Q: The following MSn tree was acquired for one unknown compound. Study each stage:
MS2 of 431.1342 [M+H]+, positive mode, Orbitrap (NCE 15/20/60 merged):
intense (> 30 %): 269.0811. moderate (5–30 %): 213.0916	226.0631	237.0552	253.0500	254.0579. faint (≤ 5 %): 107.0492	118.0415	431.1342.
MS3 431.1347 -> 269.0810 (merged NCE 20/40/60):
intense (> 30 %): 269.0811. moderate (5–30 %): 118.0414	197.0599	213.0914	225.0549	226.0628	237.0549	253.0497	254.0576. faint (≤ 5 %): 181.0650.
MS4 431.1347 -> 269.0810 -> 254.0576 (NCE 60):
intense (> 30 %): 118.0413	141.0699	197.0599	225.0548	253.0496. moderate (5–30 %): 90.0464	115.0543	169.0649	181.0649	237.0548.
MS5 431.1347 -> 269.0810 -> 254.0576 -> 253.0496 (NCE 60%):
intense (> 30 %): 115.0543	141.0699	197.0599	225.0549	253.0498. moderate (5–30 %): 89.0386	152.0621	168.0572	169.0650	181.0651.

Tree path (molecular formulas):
C22H23O9+ -(C6H10O5)-> C16H13O4+ -(CH3)-> C15H10O4+ -(H)-> C15H9O4+
1. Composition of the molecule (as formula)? C22H22O9
2. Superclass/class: Isoflavonoids / Isoflavonoid O-glycosides
3. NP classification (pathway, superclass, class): Shikimates and Phenylpropanoids / Isoflavonoids
4. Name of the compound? Ononin
5. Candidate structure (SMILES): COc1ccc(-c2coc3cc(OC4OC(CO)C(O)C(O)C4O)ccc3c2=O)cc1
